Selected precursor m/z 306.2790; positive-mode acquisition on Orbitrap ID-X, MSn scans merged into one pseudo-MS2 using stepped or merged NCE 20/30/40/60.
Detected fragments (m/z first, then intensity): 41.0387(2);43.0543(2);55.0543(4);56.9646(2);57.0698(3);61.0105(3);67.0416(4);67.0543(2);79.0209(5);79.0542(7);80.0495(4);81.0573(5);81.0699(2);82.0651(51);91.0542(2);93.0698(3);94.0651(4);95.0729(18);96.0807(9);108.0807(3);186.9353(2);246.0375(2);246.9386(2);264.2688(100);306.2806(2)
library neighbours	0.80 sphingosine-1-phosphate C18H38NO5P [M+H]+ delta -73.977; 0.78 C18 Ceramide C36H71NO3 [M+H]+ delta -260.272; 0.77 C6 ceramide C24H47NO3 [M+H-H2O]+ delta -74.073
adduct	[M+H-2H2O]+
formula	C20H39NO3
fragments	264.2688 C18H34N+, 96.0807 C6H10N+, 95.0729 C6H9N+, 82.0651 C5H8N+, 81.0573 C5H7N+, 79.0542 C6H7+, 67.0416 C4H5N+, 55.0543 C4H7+
neutral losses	C2H2O (ketene) to 264.2688
diagnostic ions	264.2688 = d18:1 sphingoid base
class	Sphingolipids / Ceramides
groups	amide, alcohol, long alkyl chain
smiles	CCCCCCCCCCCCCC=CC(O)C(CO)NC(C)=O
name	N-acetylsphingosine
